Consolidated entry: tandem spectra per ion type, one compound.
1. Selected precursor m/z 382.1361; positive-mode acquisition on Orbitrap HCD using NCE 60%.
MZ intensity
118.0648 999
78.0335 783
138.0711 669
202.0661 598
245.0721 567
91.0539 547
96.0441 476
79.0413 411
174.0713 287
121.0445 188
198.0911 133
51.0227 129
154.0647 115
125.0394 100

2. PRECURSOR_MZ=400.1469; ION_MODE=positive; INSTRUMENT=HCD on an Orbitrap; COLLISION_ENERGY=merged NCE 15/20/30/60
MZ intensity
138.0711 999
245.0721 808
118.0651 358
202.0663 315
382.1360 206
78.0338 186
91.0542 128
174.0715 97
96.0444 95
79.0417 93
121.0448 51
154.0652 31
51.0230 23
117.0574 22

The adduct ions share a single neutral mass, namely 399.1394 from 382.1361 as [M+H-H2O]+; 399.1396 from 400.1469 as [M+H]+.
Elemental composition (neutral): C21H19F2N3O3. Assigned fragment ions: from the [M+H]+ precursor, 382.1360 C21H18F2N3O2+; 245.0721 C13H10FN2O2+; 202.0663 C12H9FNO+; 138.0711 C8H9FN+; 118.0651 C8H8N+. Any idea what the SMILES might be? O=C(NCc1ccc(Oc2cccnc2)c(F)c1)NCC(O)c1ccc(F)cc1.
